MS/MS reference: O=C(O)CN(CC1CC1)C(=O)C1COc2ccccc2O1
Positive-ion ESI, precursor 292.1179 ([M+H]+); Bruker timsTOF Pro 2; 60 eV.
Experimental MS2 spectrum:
s [> 30 %]: m/z 77.039, 81.034, 91.055, 107.050, 109.029, 135.045
m [5–30 %]: m/z 79.055, 84.081, 103.055, 105.071, 115.056, 121.029, 123.046, 127.055, 131.050
w [≤ 5 %]: m/z 78.046, 116.063, 117.070, 119.050, 147.046
Collision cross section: 163.9
